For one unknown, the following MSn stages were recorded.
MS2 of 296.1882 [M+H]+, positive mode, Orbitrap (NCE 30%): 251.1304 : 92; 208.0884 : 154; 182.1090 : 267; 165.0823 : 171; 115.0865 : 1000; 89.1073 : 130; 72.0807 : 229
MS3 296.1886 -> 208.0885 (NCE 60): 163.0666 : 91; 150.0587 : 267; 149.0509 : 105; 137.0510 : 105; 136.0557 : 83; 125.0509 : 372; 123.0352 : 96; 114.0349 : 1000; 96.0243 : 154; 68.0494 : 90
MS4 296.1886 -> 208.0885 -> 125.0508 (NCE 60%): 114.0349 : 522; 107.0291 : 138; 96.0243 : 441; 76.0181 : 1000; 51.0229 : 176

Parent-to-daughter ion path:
C14H23FN5O+ -(C4H12N2)-> C10H11FN3O+ -(C4H5NO)-> C6H6FN2+
FORMULA	C14H22FN5O
SMILES	CN(C)CCNC(=O)NC1CCN(c2ncccc2F)C1
